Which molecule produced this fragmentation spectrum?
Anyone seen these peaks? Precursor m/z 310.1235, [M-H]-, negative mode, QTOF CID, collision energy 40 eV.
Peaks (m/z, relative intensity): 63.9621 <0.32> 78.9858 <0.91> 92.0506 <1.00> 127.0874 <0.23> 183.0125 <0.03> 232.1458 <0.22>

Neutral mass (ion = [M-H]-): 310.1235 + 1.0073 = 311.1308 Da.
The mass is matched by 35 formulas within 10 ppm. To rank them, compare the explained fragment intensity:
C14H21N3O3S +1.3 ppm, 100%
C8H22N7O2PS +4.6 ppm, 100%
C11H22FN3O4S -2.3 ppm, 99%
C12H26NO4PS -4.0 ppm, 91%
C10H20F2N5O2P -4.8 ppm, 87%
Candidate C14H21N3O3S preferred (+1.3 ppm, RDBE 6); candidates such as C8H22N7O2PS achieve the same coverage only with more heteroatom kinds.
Peak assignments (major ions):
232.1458 C13H18N3O-, loss of CH2O2S
127.0874 C6H11N2O-, loss of C8H9NO2S
92.0506 C6H6N-, loss of C8H14N2O3S
78.9858 CH3O2S-, loss of C13H17N3O
63.9621 O2S-, loss of C14H20N3O
Best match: CS(=O)(=O)N1CCCCC1C(=O)NCCc1cccnc1 [C14H21N3O3S]
